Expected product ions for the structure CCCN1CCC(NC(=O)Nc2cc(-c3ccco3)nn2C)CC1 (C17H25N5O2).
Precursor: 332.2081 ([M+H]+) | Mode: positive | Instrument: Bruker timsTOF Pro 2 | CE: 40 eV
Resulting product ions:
strong (>30%): 126.1286 [C8H16N+] 169.1345 [C9H17N2O+] 190.0617 [C9H8N3O2+]
medium (5-30%): 84.0815 [C5H10N+] 119.0609 [C7H7N2+] 136.0875 [C7H10N3+] 162.0669 [C8H8N3O+] 164.0828 [C8H10N3O+]
weak (<5%): 98.0971 [C6H12N+] 124.1127 [C8H14N+] 127.0873 [C6H11N2O+] 141.1030 [C7H13N2O+]
